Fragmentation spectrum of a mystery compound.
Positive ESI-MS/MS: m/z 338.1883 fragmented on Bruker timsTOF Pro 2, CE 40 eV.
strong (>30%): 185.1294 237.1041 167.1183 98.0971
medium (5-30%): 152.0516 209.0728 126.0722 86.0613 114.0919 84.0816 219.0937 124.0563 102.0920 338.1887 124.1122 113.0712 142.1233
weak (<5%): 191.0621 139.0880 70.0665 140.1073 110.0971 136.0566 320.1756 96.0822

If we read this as [M+H]+, the neutral should be 338.1883 - 1.0073 = 337.1810 Da.
Of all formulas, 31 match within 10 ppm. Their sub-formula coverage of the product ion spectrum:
C10H24FN9OS +0.5 ppm, 85%
C17H24FN3O3 +2.5 ppm, 95%
C20H23N3O2 +5.9 ppm, 84%
C10H21F2N9O2 +7.1 ppm, 83%
C12H27N5O4S +7.9 ppm, 92%
Under C17H24FN3O3, m/z 126.0722 reads as C7H9FN+; under C12H27N5O4S it has no valid formula.
Formula C17H24FN3O3 matches the most product ion signal (+2.5 ppm, 7 rings plus double bonds).
So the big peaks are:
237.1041 C12H14FN2O2+, loss of C5H11NO
209.0728 C10H10FN2O2+, loss of C7H15NO
185.1294 C9H17N2O2+, loss of C8H8FNO
167.1183 C9H15N2O+, loss of C8H10FNO2
152.0516 C8H7FNO+, loss of C9H18N2O2
126.0722 C7H9FN+, loss of C10H16N2O3
98.0971 C6H12N+, loss of C11H13FN2O3
Substructure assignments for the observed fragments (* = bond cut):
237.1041 *CCCNC(=O)C(=O)Nc1cc(C)ccc1F
209.0728 *CNC(=O)C(=O)Nc1cc(C)ccc1F
185.1294 *C(=O)NCCCN1CCC(O)CC1
167.1183 *C(=O)NCCCN1CCC(*)CC1
Result: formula C17H24FN3O3, SMILES Cc1ccc(F)c(NC(=O)C(=O)NCCCN2CCC(O)CC2)c1
